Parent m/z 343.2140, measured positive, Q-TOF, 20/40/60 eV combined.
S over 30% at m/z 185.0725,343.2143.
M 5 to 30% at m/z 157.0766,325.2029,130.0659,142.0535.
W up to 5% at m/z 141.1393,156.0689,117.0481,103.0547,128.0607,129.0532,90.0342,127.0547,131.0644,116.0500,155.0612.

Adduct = [M+H]+
Formula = C19H26N4O2
Smiles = Cc1cnn(-c2ccc(C(=O)N3CCN(CC(C)(C)O)CC3)cc2)c1
